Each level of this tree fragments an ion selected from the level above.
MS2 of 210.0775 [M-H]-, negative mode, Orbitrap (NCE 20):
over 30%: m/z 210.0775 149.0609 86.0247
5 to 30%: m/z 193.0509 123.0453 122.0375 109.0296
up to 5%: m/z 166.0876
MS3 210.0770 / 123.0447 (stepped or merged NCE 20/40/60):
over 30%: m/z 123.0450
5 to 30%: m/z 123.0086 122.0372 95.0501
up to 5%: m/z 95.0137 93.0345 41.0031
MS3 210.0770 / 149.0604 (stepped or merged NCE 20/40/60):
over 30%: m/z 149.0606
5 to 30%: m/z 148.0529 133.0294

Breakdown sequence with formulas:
C10H12NO4-, minus C3H5NO2 gives C7H7O2-
C10H12NO4-, minus CH3NO2 gives C9H9O2-
Molecular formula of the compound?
C10H13NO4
Compound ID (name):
methyldopa
Best-matching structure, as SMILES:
c1(O)cc(CC(C)(N)C(=O)O)ccc1O
